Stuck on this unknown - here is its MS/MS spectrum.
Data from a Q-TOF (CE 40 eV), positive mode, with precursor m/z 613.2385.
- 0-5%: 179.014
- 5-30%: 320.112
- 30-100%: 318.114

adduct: [2M+Na]+
precursor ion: C30H42N2NaO6S2+
fragments: 318.114 C15H21NNaO3S+
formula: C15H21NO3S
groups: amide; sulfone; benzene ring
smiles: Cc1ccc(S(=O)(=O)CC(C)NC(=O)CC2CC2)cc1
